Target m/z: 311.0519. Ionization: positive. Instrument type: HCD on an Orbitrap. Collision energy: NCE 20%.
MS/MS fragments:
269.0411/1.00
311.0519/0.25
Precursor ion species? [M+H]+. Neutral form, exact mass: 310.0446. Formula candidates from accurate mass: C13H14N2O3S2 (+0.1 ppm), C12H14Cl2F2N2O (-1.6 ppm), C16H10F4S (+2.2 ppm); 41 CHNOPSFCl formulas within 5 ppm. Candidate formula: C13H14N2O3S2. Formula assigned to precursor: C13H15N2O3S2+. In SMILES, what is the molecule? C12CS(=O)(=O)CC1N(c1ccccc1)C(=NC(C)=O)S2.
